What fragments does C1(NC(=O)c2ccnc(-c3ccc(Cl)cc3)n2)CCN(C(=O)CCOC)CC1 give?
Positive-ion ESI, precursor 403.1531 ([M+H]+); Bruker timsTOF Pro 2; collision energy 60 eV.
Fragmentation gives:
{pic 82.066 / 2, pic 84.082 / 12, pic 138.011 / 3, pic 153.067 / 3, pic 162.011 / 6, pic 181.098 / 2, pic 189.022 / 100, pic 191.038 / 3, pic 216.033 / 4, pic 234.043 / 3}
Ion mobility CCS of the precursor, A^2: 203.7
